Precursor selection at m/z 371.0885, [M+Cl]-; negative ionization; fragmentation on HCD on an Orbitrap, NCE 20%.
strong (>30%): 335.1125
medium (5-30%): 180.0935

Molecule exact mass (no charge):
336.1198
Chemical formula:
C16H15F3N4O
Which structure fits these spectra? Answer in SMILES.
O=C(Nc1cc(F)cc(F)c1)N1CCN(c2ncccc2F)CC1
